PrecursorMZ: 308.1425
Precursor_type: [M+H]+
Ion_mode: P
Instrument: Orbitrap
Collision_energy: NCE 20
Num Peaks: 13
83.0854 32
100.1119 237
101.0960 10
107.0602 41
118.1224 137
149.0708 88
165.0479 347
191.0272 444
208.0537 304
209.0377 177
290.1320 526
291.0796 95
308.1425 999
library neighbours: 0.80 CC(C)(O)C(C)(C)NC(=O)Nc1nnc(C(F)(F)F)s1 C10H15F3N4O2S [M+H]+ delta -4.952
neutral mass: 307.1354
formula: C15H21N3O2S
smiles: Cc1nc(-c2c[nH]c(C(=O)NC(C)(C)C(C)(C)O)c2)cs1
